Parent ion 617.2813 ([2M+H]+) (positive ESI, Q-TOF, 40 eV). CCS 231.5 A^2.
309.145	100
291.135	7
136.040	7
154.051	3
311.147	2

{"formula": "C15H20N2O5", "precursor_ion": "C30H41N4O10+", "smiles": "Cn1cc(C(=O)NCC(C(=O)O)C2CCOCC2)ccc1=O"}
